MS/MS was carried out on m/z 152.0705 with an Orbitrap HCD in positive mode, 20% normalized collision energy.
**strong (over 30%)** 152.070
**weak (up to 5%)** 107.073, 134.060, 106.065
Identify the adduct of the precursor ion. [M+H]+
Which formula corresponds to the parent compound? C8H9NO2
Which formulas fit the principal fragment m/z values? 107.073 C7H9N+
Q: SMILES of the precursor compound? Cc1ncccc1CC(=O)O
